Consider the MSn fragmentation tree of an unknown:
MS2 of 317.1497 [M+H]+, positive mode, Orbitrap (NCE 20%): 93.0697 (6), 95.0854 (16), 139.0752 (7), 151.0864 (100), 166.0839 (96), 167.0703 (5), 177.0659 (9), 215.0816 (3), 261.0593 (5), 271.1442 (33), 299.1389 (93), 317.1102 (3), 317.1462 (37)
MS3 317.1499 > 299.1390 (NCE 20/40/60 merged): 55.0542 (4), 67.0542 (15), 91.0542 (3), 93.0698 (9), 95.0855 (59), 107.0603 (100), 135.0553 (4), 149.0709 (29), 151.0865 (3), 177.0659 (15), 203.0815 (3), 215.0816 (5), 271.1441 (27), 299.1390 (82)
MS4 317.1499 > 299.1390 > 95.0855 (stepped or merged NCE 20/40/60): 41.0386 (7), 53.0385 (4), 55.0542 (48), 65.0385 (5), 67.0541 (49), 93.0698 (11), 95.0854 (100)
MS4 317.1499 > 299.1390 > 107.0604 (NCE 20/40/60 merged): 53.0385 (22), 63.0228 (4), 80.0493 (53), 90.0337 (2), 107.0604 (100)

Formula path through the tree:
C17H21N2O4+ -(H2O)-> C17H19N2O3+ -(C10H8N2O3)-> C7H11+
C17H21N2O4+ -(H2O)-> C17H19N2O3+ -(C11H12O3)-> C6H7N2+
formula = C17H20N2O4
smiles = CC(=O)Nc1ccc(NC(=O)C2CC(C)=CCC2C(=O)O)cc1
name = 6-[(4-acetamidophenyl)carbamoyl]-4-methylcyclohex-3-ene-1-carboxylic acid
